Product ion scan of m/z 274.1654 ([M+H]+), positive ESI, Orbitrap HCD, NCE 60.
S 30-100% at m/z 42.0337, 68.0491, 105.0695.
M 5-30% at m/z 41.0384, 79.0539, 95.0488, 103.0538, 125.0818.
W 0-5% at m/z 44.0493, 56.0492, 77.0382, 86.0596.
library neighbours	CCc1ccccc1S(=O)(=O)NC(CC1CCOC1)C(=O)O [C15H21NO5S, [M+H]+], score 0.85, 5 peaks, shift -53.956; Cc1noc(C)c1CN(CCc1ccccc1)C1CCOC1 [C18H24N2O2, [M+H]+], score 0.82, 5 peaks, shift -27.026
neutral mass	273.1590
formula	C14H19N5O
precursor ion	C14H20N5O+
fragments	125.0818 C5H9N4+, 105.0695 C8H9+, 103.0538 C8H7+, 79.0539 C6H7+, 42.0337 C2H4N+
smiles	CC(c1ccccc1)N(CC(N)=O)Cc1cn(C)nn1
